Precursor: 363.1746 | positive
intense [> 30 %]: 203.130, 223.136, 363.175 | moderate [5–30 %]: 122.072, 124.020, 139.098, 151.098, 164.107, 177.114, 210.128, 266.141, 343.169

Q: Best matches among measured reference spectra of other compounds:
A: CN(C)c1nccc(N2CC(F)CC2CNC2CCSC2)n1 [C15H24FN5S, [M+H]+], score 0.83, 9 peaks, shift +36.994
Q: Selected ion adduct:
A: [M+H]+
Q: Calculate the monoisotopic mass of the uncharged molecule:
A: 362.1667
Q: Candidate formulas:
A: C17H20F2N6O (+1.8 ppm), C16H25ClF2N4O (-3.2 ppm), C15H30Cl2F2N2O (-8.3 ppm); 73 CHNOPSFCl formulas within 10 ppm
Q: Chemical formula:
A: C17H20F2N6O
Q: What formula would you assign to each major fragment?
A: 343.169 C17H20FN6O+; 266.141 C12H17FN5O+; 124.020 C6H3FNO+
Q: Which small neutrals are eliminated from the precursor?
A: FH (hydrogen fluoride) to 343.169
Q: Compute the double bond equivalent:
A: 10
Q: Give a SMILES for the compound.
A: CN(C)c1nccc(N2CC(F)CC2CNC(=O)c2ccncc2F)n1
Q: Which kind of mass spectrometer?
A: Bruker timsTOF Pro 2
Q: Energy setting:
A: 40 eV
Q: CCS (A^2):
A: 181.0
